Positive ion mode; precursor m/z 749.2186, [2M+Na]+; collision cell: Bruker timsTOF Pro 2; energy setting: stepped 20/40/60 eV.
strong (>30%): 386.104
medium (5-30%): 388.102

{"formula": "C18H19ClFN3O2"}
